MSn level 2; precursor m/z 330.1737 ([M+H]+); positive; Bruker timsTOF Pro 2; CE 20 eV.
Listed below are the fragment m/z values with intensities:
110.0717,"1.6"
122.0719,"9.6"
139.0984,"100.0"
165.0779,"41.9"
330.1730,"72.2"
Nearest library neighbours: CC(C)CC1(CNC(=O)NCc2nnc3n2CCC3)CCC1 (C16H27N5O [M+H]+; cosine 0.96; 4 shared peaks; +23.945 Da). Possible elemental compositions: C17H20FN5O (+3.8 ppm), C12H26F2N3O3P (-4.7 ppm), C11H25F2N5O2S (-10.0 ppm); 33 CHNOPSFCl formulas within 10 ppm. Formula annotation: C17H20FN5O. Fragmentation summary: 165.0779 C7H9N4O+. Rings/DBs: 10. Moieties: urea; benzene ring; aryl fluoride. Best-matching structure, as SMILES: O=C(NCc1nnc2n1CCC2)NCC1(c2cccc(F)c2)CC1.
